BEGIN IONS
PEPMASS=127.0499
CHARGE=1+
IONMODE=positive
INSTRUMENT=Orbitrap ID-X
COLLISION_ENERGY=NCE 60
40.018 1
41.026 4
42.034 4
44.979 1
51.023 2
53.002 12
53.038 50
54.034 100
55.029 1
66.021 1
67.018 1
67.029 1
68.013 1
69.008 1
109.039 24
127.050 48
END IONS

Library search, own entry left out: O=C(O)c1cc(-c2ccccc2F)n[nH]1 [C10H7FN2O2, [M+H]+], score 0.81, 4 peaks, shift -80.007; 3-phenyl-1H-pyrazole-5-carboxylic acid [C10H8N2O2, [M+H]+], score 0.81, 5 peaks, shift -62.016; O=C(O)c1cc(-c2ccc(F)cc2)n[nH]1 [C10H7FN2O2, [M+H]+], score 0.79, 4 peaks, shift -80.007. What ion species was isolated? [M+H]+. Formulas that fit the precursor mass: C5H6N2O2 (-2.4 ppm). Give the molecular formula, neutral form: C5H6N2O2. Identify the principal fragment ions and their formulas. 109.039 C5H5N2O+. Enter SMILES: c1(C(=O)O)cc(C)[nH]n1. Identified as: 5-Methyl-1H-pyrazole-3-carboxylic acid.
